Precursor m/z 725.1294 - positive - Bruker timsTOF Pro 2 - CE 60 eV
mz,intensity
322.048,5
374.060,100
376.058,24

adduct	[2M+Na]+
formula	C17H18ClNO3S
smiles	COCc1ccsc1C(=O)N1CCCc2c(Cl)ccc(OC)c21
